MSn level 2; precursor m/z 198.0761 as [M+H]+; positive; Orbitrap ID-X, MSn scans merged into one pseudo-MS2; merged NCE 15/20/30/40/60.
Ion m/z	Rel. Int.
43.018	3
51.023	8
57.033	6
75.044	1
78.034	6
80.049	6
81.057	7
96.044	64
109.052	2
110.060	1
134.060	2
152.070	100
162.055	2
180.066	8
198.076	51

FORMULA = C9H11NO4
SMILES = CC(O)(Cn1ccccc1=O)C(=O)O
